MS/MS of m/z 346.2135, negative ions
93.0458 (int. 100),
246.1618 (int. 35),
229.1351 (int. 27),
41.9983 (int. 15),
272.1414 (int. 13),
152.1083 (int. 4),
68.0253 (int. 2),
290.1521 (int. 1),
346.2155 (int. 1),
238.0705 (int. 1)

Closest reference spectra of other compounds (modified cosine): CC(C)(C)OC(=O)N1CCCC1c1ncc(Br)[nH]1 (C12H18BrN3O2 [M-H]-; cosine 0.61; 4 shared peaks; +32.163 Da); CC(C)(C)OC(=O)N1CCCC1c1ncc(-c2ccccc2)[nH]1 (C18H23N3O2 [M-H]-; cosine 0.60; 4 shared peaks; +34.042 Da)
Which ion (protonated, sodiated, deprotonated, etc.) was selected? [M-H]-
Predicted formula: C19H29N3O3
What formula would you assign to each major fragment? 272.1414 C15H18N3O2-; 246.1618 C14H20N3O-; 229.1351 C14H17N2O-; 152.1083 C9H14NO-; 93.0458 C5H5N2-; 41.9983 CNO-
SMILES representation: CC(NC(=O)OC(C)(C)C)C1CCC(C(=O)Nc2ccncc2)CC1
Instrument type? Orbitrap ID-X
Which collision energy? NCE 45%
